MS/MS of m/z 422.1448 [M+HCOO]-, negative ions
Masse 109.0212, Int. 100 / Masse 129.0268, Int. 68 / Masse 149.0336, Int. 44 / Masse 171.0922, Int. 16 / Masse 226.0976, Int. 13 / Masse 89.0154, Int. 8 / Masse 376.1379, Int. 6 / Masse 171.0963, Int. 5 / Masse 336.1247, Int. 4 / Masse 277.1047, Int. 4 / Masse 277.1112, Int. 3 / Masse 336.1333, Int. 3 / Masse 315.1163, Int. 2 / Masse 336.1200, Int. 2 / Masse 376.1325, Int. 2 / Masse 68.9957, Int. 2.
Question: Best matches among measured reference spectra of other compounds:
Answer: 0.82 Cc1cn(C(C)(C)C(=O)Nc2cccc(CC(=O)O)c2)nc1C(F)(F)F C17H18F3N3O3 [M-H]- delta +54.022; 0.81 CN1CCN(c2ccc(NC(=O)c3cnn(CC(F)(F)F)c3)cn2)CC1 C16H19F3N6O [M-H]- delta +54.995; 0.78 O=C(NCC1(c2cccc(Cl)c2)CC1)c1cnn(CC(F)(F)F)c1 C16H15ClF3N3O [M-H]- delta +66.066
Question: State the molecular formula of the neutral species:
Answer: C18H18F3N5O
Question: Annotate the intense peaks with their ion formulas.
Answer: 149.0336 C5H4F3N2-, 129.0268 C5H3F2N2-, 109.0212 C5H2FN2-
Question: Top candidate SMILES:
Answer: O=C(NCc1cc(N(C)C)nc2ccccc12)c1cnn(CC(F)(F)F)c1
Question: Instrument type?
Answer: Bruker timsTOF Pro 2
Question: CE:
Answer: 40 eV
Question: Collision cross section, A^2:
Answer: 197.7
